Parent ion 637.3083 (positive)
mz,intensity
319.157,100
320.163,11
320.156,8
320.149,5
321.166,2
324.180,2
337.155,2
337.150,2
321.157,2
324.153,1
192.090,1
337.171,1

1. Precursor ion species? [2M+H]+
2. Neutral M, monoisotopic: 318.1492
3. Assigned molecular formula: C16H19FN4O2
4. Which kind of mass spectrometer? Bruker timsTOF Pro 2
5. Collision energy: 20 eV
6. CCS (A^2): 245.4
